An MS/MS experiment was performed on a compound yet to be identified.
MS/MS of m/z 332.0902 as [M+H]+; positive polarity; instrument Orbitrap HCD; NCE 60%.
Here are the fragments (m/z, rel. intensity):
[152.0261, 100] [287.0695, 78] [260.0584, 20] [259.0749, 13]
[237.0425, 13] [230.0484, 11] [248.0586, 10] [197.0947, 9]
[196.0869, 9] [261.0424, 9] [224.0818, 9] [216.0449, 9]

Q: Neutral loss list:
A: CH3NO (formamide (or NH3 + CO)) to 287.0695
Q: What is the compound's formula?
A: C15H14ClN5O2
Q: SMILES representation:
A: Cc1nn(CC(N)=O)c(=O)c2nn(-c3ccccc3Cl)c(C)c12
